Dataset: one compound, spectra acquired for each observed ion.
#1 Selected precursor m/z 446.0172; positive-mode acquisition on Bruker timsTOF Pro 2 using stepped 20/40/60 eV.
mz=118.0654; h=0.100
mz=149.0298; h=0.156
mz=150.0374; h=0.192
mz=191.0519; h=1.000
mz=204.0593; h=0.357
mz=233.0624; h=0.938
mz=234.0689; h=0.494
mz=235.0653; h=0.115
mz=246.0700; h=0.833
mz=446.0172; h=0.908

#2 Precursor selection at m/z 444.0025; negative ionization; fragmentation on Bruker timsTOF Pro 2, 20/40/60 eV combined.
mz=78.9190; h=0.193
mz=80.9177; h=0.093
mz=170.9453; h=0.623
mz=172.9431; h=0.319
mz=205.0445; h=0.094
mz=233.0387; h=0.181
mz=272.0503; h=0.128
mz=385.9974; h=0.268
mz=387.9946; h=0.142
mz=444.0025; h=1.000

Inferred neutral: 445.0099 from 446.0172 as [M+H]+, 445.0098 from 444.0025 as [M-H]-
formula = C19H16BrN3O3S
fragments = from the [M-H]- precursor, 385.9974 C17H13BrN3OS-, 272.0503 C13H10N3O2S-, 233.0387 C11H9N2O2S-, 170.9453 C6H4BrO-, 78.9190 Br-
smiles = CC(=O)Nc1ccc(-c2csc(NC(=O)COc3ccc(Br)cc3)n2)cc1
